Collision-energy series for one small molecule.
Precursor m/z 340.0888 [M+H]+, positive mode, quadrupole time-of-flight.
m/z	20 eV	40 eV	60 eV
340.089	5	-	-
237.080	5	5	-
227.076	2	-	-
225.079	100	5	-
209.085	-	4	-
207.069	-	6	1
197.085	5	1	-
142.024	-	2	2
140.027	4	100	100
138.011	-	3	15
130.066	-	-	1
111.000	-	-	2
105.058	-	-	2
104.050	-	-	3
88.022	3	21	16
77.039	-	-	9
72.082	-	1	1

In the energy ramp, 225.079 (C11H14ClN2O+) starts as the base peak and 140.027 (C7H7ClN+) ends as it.
{"fragments": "225.079 C11H14ClN2O+, 140.027 C7H7ClN+, 138.011 C7H5ClN+, 88.022 C3H6NS+", "formula": "C15H18ClN3O2S", "smiles": "CN(C(=O)C1CSCN1)C1CCN(c2ccccc2Cl)C1=O"}
